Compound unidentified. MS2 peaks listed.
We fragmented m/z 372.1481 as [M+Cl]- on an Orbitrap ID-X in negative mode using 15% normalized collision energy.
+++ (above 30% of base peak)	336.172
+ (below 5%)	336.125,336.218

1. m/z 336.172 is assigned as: C20H22N3O2-
2. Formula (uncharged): C20H23N3O2
3. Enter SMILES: c1c(C)c2ccc(NC(=O)C(CC(C)C)n3cccc3)cc2[nH]c1=O
